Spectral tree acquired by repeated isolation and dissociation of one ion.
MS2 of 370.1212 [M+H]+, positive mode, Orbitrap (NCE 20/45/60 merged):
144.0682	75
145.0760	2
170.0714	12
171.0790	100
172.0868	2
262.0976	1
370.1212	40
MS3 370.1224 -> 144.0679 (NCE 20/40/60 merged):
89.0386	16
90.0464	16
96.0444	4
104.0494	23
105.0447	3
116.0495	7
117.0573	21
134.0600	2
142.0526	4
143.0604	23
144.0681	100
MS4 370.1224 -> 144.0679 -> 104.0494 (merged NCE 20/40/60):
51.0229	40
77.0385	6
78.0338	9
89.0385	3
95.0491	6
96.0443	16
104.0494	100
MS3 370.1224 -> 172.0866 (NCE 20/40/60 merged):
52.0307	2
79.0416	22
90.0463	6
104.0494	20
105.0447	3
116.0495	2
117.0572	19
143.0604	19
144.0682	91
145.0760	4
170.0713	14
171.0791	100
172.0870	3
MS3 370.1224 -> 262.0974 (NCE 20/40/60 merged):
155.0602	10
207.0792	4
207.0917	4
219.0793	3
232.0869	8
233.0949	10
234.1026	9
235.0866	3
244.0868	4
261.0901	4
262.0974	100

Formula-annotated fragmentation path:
C19H20N3O3S+ -(C9H10O3S)-> C10H10N3+
1. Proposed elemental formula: C19H19N3O3S
2. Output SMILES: CCCOc1ccc(S(=O)(=O)Nc2cccc(-c3cccnc3)n2)cc1
